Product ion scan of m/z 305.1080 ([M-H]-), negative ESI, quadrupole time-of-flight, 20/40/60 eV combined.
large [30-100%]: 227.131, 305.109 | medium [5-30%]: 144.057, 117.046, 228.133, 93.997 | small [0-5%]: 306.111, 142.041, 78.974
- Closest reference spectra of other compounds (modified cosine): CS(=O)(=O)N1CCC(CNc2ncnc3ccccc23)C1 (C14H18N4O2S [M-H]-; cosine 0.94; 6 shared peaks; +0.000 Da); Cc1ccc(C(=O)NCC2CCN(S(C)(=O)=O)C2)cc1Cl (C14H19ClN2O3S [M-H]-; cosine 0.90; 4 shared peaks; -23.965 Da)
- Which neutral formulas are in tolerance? C12H12F2N8 (-0.1 ppm), C8H17F3N4O5 (+0.6 ppm), C14H18N4O2S (+0.8 ppm), C9H21F2N2O5P (-1.1 ppm), C13H22O6S (+5.1 ppm); 42 CHNOPSFCl formulas within 10 ppm
- Top-ranked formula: C14H18N4O2S
- MS2 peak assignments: 227.131 C13H15N4-; 144.057 C8H6N3-; 93.997 CH4NO2S-
- Molecular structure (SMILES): CS(=O)(=O)N1CCCC(Nc2ncnc3ccccc23)C1
